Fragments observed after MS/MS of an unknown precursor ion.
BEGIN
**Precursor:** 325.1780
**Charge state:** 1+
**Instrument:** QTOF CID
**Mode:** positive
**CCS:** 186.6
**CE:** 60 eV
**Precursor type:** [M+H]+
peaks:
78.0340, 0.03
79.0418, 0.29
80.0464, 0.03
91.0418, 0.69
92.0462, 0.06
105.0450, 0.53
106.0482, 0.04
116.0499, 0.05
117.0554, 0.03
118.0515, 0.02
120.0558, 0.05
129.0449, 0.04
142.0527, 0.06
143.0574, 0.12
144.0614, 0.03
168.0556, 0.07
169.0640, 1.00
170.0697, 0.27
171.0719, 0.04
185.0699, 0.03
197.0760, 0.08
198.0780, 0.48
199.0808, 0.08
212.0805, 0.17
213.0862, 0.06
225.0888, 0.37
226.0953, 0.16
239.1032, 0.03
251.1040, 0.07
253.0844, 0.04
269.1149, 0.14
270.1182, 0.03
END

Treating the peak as [M+H]+ leaves a neutral of 325.1780 - 1.0073 = 324.1707 Da.
Mass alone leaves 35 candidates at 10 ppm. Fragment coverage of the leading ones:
C15H25N4O2P -2.4 ppm, 79%
C17H20N6O +2.7 ppm, 83%
C9H24N8O3S +4.7 ppm, 65%
C16H24N2O5 +6.8 ppm, 68%
C17H20N6O was retained as the molecular formula: +2.7 ppm, RDBE 11, best fragment agreement.
Breaking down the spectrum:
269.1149 C13H13N6O+, loss of C4H8
253.0844 C12H9N6O+, loss of C5H12
251.1040 C13H11N6+, loss of C4H10O
225.0888 C11H9N6+, loss of C6H12O
198.0780 C10H8N5+, loss of C7H13NO
79.0418 C5H5N+, loss of C12H16N5O
Q: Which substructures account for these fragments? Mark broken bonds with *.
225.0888 *CNc1ccc2nnc(-c3ccncc3)n2n1
198.0780 *c1ccc2nnc(-c3ccncc3)n2n1
79.0418 *c1ccncc1
Structure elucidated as CCOC1(CNc2ccc3nnc(-c4ccncc4)n3n2)CCC1; its formula is C17H20N6O.
